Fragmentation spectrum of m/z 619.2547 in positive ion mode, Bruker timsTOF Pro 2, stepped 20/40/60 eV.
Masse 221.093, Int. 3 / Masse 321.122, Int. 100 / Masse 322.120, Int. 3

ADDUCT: [2M+Na]+
FORMULA: C17H18N2O3
SMILES: Cc1ccc(C(=O)N(C)CC2COc3ccccc3O2)cn1
